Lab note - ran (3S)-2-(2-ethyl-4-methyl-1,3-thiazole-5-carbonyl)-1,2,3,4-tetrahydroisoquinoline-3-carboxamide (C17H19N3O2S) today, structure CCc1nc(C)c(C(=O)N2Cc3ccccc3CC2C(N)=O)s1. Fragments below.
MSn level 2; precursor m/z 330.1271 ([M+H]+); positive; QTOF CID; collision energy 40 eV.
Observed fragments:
<70.995, 6> <113.030, 4> <126.037, 46> <128.053, 16> <130.065, 4> <132.081, 14> <154.032, 100> <226.064, 3>
